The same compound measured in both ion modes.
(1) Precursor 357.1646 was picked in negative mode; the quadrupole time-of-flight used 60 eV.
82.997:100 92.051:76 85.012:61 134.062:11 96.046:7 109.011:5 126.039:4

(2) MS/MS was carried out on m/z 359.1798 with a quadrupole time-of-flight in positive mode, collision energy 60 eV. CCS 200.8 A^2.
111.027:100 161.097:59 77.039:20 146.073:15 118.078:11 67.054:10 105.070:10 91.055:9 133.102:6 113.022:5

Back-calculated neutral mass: 358.1719 from 357.1646 as [M-H]-, 358.1725 from 359.1798 as [M+H]+.
1. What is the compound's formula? C20H26N2O2S
2. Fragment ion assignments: from the [M-H]- precursor, 134.062 C8H8NO-; 96.046 C5H6NO-; 92.051 C6H6N-; 85.012 C4H5S-; 82.997 C4H3S-
3. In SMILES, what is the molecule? CC(NC(=O)CCNC(=O)c1ccc(C(C)(C)C)cc1)c1cccs1
